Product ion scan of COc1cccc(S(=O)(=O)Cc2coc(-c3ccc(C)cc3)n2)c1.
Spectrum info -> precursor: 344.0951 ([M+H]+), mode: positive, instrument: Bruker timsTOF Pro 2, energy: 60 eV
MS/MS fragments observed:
above 30% of base peak: 117.071 / 115.055 / 91.055. 5-30%: 118.069 / 144.082. below 5%: 143.074 / 102.047.
